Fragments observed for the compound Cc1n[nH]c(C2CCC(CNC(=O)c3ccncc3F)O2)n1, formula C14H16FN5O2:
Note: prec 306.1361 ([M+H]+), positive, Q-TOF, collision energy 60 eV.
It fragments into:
high, over 30%: 96.0249; 124.0201 | mid, 5 to 30%: 148.0874; 76.0186; 80.0497; 122.0719; 107.0607; 92.0499; 81.0468; 134.0720; 69.0135; 110.0714 | low, up to 5%: 147.0802; 84.0563; 77.0390; 136.0879; 96.0562; 78.0344; 97.0639; 98.0399
CCS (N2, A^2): 169.5
